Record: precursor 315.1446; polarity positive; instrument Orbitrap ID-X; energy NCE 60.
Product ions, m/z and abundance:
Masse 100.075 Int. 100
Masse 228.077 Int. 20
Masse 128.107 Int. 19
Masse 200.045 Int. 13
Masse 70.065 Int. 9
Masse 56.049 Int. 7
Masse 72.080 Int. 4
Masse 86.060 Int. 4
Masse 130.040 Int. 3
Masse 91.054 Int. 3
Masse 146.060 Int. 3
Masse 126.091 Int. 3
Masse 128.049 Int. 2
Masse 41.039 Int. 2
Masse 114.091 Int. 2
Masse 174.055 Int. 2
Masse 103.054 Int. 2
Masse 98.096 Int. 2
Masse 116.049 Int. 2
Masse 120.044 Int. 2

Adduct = [M+H]+
Formula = C16H18N4O3
Smiles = O=c1oc2ccccc2c2c1nnn2CCCN1CCOCC1
